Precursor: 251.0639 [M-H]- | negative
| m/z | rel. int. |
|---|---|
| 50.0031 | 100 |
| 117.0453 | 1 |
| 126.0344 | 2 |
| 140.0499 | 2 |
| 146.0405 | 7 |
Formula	C12H10F2N2O2
Precursor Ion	C12H9F2N2O2-
Groups	carboxylic acid, benzene ring, pyrazole
Smiles	Cc1nn(-c2ccccc2)c(C(F)F)c1C(=O)O
Instrument	Orbitrap ID-X
Collision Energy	NCE 60
